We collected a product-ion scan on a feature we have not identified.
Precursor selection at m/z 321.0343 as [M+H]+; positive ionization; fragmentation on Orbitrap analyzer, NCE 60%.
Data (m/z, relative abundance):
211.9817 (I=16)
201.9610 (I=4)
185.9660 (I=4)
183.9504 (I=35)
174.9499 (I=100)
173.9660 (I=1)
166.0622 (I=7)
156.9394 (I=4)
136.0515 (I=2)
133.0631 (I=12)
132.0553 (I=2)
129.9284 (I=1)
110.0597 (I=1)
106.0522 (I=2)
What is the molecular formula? C13H13BrN4O. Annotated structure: Cc1cc(OC2CN(c3ncc(Br)cn3)C2)ccn1.
